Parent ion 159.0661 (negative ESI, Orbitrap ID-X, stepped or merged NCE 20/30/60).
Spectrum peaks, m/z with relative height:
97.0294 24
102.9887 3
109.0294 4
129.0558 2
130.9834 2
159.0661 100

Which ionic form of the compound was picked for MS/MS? [M-H]-. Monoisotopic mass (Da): 160.0736. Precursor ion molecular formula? C7H11O4-. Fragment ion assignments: 109.0294 C6H5O2-, 97.0294 C5H5O2-. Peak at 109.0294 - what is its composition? C6H5O2-. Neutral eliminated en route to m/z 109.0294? CH6O2. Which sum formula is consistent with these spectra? C7H12O4. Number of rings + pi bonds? 2. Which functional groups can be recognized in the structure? carboxylic acid; methoxy. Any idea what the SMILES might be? COC(C(=O)O)C1CCOC1.
